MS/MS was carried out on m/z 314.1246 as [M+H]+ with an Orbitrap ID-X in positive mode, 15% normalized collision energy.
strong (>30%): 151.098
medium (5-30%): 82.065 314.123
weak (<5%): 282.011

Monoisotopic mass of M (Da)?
313.1175
What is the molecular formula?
C15H15N5O3
Substructure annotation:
ketone; methoxy; benzene ring; pyrimidine
Identify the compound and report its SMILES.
CCn1nnc2c(=O)n(CC(=O)c3ccc(OC)cc3)cnc21
